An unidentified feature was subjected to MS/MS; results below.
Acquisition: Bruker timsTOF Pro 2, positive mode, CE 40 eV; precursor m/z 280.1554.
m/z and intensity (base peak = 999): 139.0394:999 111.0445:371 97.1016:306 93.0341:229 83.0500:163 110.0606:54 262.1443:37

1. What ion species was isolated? [M+H]+
2. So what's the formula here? C15H21NO4
3. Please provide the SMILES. Cc1cc(CNC(=O)C2CCCC2(C)C)oc1C(=O)O
4. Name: 5-{[(2,2-dimethylcyclopentyl)formamido]methyl}-3-methylfuran-2-carboxylic acid
